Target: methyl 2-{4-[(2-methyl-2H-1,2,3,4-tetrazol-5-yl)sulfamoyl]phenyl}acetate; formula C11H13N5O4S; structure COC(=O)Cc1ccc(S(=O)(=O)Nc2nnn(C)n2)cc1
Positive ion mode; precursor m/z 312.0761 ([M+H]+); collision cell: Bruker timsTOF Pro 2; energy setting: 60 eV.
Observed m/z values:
77.0392 <35>; 78.0466 <19>; 89.0390 <100>; 91.0542 <49>; 106.0416 <19>; 106.0661 <14>; 122.0181 <14>; 138.0135 <26>
Ion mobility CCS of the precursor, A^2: 172.9
